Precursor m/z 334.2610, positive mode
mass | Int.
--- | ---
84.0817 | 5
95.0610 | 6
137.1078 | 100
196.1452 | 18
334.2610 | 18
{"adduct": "[M+H]+", "neutral_mass": "333.2529", "candidate_formulas": "C16H36N3O2P (-2.4 ppm), C18H31N5O (+2.6 ppm), C17H36ClN3O (-2.9 ppm), C18H39NS2 (+4.0 ppm), C15H35N5OS (-7.5 ppm); 7 CHNOPSFCl formulas within 10 ppm", "formula": "C18H31N5O", "groups": "amide, tertiary amine, piperazine, pyrrolidine, pyrazole", "smiles": "C1CCN(C)C1C(=O)N1CCN(Cc2cn(C(C)C)nc2C)CC1", "name": "1-{[3-methyl-1-(propan-2-yl)-1H-pyrazol-4-yl]methyl}-4-(1-methylpyrrolidine-2-carbonyl)piperazine", "instrument": "Bruker timsTOF Pro 2", "collision_energy": "20 eV", "ccs": "195.8"}
